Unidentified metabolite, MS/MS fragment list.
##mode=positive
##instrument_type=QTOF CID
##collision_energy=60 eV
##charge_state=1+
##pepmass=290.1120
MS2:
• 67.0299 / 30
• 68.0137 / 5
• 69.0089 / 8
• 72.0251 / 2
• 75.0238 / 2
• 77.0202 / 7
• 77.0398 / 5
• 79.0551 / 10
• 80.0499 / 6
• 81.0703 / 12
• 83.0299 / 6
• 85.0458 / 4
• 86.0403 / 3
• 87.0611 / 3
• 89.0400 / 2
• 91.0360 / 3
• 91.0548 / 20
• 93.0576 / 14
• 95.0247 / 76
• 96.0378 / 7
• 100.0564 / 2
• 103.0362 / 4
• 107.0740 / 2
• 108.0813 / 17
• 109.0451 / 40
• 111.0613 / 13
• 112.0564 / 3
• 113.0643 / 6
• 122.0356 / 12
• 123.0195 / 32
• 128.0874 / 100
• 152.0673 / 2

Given [M+H]+, one obtains M = 290.1120 - 1.0073 = 289.1047 Da.
29 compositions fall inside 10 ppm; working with C12H14F3N3O2 (+3.2 ppm; RDBE 6).
Formulas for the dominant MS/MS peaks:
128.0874 C7H11FN+, loss of C5H4F2N2O2
123.0195 C5H3N2O2+, loss of C7H12F3N
108.0813 C7H10N+, loss of C5H5F3N2O2
103.0362 C5H5F2+, loss of C7H10FN3O2
93.0576 C6H7N+, loss of C6H8F3N2O2
85.0458 C5H6F+, loss of C7H9F2N3O2
81.0703 C6H9+, loss of C6H6F3N3O2
80.0499 C5H6N+, loss of C7H9F3N2O2
77.0202 C3H3F2+, loss of C9H12FN3O2
Pieces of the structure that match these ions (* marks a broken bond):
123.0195 *C(=O)c1ccc(=O)[nH]n1
The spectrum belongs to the C12H14F3N3O2 compound CC1(C)C(C(F)(F)F)CCN1C(=O)c1ccc(=O)[nH]n1.
The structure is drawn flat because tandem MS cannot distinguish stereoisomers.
